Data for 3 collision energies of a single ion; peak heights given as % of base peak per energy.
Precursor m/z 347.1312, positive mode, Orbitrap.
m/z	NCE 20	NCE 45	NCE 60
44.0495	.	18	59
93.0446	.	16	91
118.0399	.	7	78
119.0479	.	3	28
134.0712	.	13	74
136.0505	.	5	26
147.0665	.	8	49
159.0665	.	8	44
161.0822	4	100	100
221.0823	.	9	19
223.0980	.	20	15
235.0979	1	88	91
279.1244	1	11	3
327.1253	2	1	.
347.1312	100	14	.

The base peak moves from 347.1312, C17H17F2N4O2+, at the lowest energy to 161.0822, C8H9N4+, at the highest.
Question: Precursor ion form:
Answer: [M+H]+
Question: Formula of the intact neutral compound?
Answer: C17H16F2N4O2
Question: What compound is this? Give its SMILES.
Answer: FC(F)Oc1cccc(C2CN(c3ncnc4[nH]ccc34)CCO2)c1
Question: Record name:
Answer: 2-[3-(difluoromethoxy)phenyl]-4-{7H-pyrrolo[2,3-d]pyrimidin-4-yl}morpholine
